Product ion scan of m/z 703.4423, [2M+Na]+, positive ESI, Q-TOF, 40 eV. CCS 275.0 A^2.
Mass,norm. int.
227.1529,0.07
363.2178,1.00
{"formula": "C20H28N4O", "fragments": "227.1529 C13H20N2Na+", "groups": "amide; tertiary amine; benzene ring; piperidine; pyrazole", "smiles": "Cc1cc(C)n(CC(=O)N(C)C2CCCN(Cc3ccccc3)C2)n1"}
